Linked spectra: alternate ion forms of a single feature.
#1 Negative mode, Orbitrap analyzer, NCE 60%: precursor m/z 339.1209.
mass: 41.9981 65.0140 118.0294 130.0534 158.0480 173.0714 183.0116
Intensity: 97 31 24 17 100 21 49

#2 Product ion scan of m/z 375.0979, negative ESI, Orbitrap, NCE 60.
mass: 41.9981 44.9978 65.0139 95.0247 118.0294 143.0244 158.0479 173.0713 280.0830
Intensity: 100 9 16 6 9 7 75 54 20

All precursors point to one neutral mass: 340.1282 from 339.1209 as [M-H]-, 340.1285 from 375.0979 as [M+Cl]-.
Formula: C16H16N6O3
Fragments: from the [M+Cl]- precursor, 280.0830 C14H10N5O2-; 173.0713 C10H9N2O-; 158.0479 C7H4N5-; 65.0139 C3HN2-; 41.9981 CNO-
Smiles: COc1cccc(-c2cc(C(=O)Nc3cnn(CC(N)=O)c3)[nH]n2)c1
Name: N-[1-(carbamoylmethyl)-1H-pyrazol-4-yl]-3-(3-methoxyphenyl)-1H-pyrazole-5-carboxamide
